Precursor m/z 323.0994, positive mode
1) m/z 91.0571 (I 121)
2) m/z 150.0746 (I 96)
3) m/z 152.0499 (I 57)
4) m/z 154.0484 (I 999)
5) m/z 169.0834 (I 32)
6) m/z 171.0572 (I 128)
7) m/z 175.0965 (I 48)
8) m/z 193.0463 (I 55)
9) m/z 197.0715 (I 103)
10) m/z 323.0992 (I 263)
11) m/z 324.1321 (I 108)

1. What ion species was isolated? [M+Na]+
2. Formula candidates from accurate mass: C17H17FN2S (+1.8 ppm), C16H16N2O4 (-2.8 ppm), C10H22FN2O3PS (+9.7 ppm); 44 CHNOPSFCl formulas within 10 ppm
3. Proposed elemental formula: C16H16N2O4
4. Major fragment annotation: 197.0715 C12H9N2O+; 154.0484 C5H9NNaO3+; 152.0499 C11H6N+
5. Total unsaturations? 10
6. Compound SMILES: O=C(O)C1COCCN1C(=O)c1ccc(-c2ccccc2)[nH]1
7. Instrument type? Bruker timsTOF Pro 2
8. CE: 20/40/60 eV combined
9. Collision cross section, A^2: 185.1
